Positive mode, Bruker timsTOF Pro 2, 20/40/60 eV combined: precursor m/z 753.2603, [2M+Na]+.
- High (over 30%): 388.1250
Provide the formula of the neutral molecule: C18H18F3N3O2
